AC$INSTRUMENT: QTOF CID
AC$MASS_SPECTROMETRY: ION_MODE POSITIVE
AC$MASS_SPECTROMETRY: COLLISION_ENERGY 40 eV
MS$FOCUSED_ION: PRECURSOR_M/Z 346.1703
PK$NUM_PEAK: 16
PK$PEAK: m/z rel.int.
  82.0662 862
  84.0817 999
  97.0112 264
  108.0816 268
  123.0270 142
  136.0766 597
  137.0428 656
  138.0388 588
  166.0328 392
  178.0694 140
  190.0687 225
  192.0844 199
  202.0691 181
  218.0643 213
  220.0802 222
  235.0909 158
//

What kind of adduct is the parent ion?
[M+H]+
So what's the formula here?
C17H23N5OS
Give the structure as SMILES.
Cc1c(C(=O)N2CCCC2c2ccsc2)nnn1C1CCNCC1
Q: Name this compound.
4-{5-methyl-4-[2-(thiophen-3-yl)pyrrolidine-1-carbonyl]-1H-1,2,3-triazol-1-yl}piperidine
